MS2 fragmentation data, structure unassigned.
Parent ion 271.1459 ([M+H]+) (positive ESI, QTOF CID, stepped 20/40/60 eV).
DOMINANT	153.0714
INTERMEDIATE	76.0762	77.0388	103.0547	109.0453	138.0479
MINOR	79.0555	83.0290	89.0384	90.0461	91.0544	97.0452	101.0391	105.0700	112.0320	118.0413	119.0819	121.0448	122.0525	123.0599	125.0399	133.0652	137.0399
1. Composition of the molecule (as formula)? C13H19FN2O3
2. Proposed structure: Fc1cc(C(C)NC(=O)NCC(C)O)ccc1OC
